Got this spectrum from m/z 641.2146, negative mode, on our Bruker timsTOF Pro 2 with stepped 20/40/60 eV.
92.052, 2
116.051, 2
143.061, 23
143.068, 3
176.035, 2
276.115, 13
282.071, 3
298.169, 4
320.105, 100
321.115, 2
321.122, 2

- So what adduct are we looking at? [2M-H]-
- Elemental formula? C18H15N3O3
- Annotate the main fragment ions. 320.105 C18H14N3O3-, 276.115 C17H14N3O-, 143.061 C9H7N2-
- Which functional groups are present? carboxylic acid; amide; benzene ring; pyrazole
- SMILES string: Cc1ccc(C(=O)O)cc1NC(=O)c1cnn(-c2ccccc2)c1
- State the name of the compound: 4-methyl-3-(1-phenyl-1H-pyrazole-4-amido)benzoic acid
